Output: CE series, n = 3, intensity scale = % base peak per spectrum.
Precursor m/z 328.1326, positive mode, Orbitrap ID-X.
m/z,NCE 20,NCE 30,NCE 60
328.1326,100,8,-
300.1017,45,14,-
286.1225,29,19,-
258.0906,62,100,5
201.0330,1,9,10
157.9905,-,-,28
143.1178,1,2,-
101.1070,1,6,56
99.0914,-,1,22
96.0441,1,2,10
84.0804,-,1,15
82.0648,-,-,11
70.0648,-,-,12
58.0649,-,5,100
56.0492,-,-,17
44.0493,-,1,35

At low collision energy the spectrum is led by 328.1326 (C14H22N3O4S+); at high energy, 58.0649 (C3H8N+) takes over.
State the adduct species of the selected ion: [M+H]+
Give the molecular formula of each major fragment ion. 300.1017 C12H18N3O4S+; 286.1225 C12H20N3O3S+; 258.0906 C10H16N3O3S+; 157.9905 C5H4NO3S+; 101.1070 C5H13N2+; 99.0914 C5H11N2+; 96.0441 C5H6NO+; 84.0804 C5H10N+
Identify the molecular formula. C14H21N3O4S
Output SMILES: CCOc1ccncc1S(=O)(=O)N1CCCN(C(C)=O)CC1
Identity: 1-{4-[(4-ethoxypyridin-3-yl)sulfonyl]-1,4-diazepan-1-yl}ethan-1-one
